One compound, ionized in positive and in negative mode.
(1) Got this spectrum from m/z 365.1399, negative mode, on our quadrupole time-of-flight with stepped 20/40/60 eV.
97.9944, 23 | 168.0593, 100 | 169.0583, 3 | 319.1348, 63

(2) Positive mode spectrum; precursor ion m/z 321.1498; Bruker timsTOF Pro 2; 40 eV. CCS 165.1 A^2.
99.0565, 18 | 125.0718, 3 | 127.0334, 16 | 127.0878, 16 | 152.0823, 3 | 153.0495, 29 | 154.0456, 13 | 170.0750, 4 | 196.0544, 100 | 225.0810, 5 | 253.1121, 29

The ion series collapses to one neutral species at 320.1417 from 365.1399 as [M+HCOO]-, 320.1425 from 321.1498 as [M+H]+.
Molecular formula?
C14H20N6OS
Top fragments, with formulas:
from the [M+H]+ precursor, 253.1121 C11H17N4OS+; 196.0544 C8H10N3OS+; 153.0495 C7H9N2S+; 127.0878 C6H11N2O+; 99.0565 C4H7N2O+
SMILES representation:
c1cncn1CCCNC(=O)N1CCN(c2nccs2)CC1
